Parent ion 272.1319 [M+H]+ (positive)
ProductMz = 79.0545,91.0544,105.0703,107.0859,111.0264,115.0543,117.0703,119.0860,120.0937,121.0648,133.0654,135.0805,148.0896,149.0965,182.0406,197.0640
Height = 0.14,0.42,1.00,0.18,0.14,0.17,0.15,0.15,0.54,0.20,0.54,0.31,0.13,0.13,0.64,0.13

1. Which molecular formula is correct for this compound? C13H21NO3S
2. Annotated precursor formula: C13H22NO3S+
3. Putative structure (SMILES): CCOc1cc(C)c(C(C)C)cc1S(=O)(=O)NC
4. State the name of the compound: 2-ethoxy-N,4-dimethyl-5-(propan-2-yl)benzene-1-sulfonamide
5. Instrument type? Bruker timsTOF Pro 2
6. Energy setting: 40 eV
7. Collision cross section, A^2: 163.6
